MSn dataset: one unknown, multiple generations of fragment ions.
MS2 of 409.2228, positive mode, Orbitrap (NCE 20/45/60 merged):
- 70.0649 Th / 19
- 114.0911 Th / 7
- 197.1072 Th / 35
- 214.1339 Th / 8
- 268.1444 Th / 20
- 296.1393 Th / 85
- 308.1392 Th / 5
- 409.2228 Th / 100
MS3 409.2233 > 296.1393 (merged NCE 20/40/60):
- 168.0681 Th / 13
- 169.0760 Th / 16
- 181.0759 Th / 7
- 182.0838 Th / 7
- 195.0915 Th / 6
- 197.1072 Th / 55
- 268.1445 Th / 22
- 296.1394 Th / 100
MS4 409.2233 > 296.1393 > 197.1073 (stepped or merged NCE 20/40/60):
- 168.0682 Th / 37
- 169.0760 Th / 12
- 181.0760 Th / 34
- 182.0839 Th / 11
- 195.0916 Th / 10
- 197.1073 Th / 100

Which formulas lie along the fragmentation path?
C23H29N4O3+ -(C6H11NO)-> C17H18N3O2+ -(C4H5NO2)-> C13H13N2+
- How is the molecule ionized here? [M+H]+
- Neutral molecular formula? C23H28N4O3
- Putative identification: 4-[4-(1,8-naphthyridin-2-yl)piperidine-1-carbonyl]-1-(oxan-4-yl)pyrrolidin-2-one
- Propose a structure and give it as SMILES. O=C(C1CC(=O)N(C2CCOCC2)C1)N1CCC(c2ccc3cccnc3n2)CC1
